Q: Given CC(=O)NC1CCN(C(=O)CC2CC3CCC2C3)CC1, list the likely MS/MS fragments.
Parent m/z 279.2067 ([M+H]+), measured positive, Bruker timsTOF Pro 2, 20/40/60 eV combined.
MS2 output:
strong (>30%): 84.081 [C5H10N+] 143.118 [C7H15N2O+] 279.207 [C16H27N2O2+]
medium (5-30%): 67.054 [C5H7+] 95.086 [C7H11+] 109.101 [C8H13+]
weak (<5%): 81.070 [C6H9+] 126.091 [C7H12NO+] 137.097 [C9H13O+]
